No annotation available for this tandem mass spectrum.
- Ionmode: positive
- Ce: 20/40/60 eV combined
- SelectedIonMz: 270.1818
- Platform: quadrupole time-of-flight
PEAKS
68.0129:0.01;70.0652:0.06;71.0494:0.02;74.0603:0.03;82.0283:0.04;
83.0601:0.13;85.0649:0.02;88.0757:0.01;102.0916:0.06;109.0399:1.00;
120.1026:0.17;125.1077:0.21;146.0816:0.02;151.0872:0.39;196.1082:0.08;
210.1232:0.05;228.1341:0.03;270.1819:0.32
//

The [M+H]+ assignment implies a neutral mass of 270.1818 - 1.0073 = 269.1745 Da.
Within 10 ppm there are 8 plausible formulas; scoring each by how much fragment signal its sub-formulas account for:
C10H24FN3O4 -2.1 ppm, 12%
C13H23N3O3 +2.2 ppm, 89%
C7H24N7O2P +6.0 ppm, 36%
C11H20FN7 -7.1 ppm, 12%
Given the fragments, C13H23N3O3 is the most plausible formula (+2.2 ppm; RDBE 4).
Interpretation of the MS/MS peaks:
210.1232 C10H16N3O2+, loss of C3H8O
196.1082 C9H14N3O2+, loss of C4H10O
151.0872 C8H11N2O+, loss of C5H13NO2
125.1077 C7H13N2+, loss of C6H11NO3
120.1026 C5H14NO2+, loss of C8H10N2O
109.0399 C5H5N2O+, loss of C8H19NO2
102.0916 C5H12NO+, loss of C8H12N2O2
83.0601 C4H7N2+, loss of C9H17NO3
70.0652 C4H8N+, loss of C9H16N2O3
Fragment-to-structure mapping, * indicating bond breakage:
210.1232 *C(CO)NC(=O)c1cnn(C(C)C)c1C
151.0872 *C(=O)c1cnn(C(C)C)c1C
125.1077 *c1cnn(C(C)C)c1C
120.1026 *NC(CO)CCOC
It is N-(1-hydroxy-4-methoxybutan-2-yl)-5-methyl-1-(propan-2-yl)-1H-pyrazole-4-carboxamide, C13H23N3O3; SMILES string COCCC(CO)NC(=O)c1cnn(C(C)C)c1C.
